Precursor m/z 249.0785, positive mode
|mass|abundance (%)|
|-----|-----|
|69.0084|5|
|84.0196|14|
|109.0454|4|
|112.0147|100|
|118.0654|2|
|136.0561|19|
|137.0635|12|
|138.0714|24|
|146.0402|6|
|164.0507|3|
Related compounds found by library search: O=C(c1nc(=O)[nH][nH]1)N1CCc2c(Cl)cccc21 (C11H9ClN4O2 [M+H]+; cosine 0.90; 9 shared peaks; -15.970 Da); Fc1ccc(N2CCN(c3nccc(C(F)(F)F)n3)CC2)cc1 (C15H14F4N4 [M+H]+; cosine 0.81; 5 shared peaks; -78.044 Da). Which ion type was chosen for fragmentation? [M+H]+. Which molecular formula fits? C11H9FN4O2. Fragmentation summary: 146.0402 C9H5FN+, 138.0714 C8H9FN+, 137.0635 C8H8FN+, 136.0561 C8H7FN+, 112.0147 C3H2N3O2+, 109.0454 C7H6F+, 84.0196 C2H2N3O+, 69.0084 C2HN2O+. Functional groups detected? amide; benzene ring; aryl fluoride. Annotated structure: N1(C(=O)c2nc(=O)[nH][nH]2)CCc2ccc(F)cc21. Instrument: Bruker timsTOF Pro 2. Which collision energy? 40 eV. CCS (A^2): 149.2.
